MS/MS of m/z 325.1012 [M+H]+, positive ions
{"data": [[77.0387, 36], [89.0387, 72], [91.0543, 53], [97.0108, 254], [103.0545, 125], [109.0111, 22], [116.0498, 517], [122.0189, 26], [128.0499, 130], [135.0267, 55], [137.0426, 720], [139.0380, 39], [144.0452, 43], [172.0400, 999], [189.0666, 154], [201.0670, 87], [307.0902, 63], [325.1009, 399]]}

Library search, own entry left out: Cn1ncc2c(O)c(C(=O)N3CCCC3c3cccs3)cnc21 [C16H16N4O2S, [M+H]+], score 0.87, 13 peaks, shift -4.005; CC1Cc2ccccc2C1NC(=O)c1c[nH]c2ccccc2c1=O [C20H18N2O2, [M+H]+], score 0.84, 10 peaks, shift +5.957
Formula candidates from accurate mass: C18H16N2O2S (+2.1 ppm), C16H21O3PS (-3.0 ppm), C17H18ClFO3 (+3.3 ppm), C11H20ClF3O5 (-3.7 ppm); 74 CHNOPSFCl formulas within 10 ppm
MolecularFormula: C18H16N2O2S
Fragment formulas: 307.0902 C18H15N2OS+; 201.0670 C11H9N2O2+; 189.0666 C10H9N2O2+; 172.0400 C10H6NO2+; 137.0426 C8H9S+; 128.0499 C9H6N+; 116.0498 C8H6N+; 97.0108 C5H5S+
What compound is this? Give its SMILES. O=C(c1cc2ccccc2[nH]c1=O)N1CCCC1c1ccsc1
Which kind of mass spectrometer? Bruker timsTOF Pro 2
Which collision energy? stepped 20/40/60 eV
CCS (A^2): 169.6
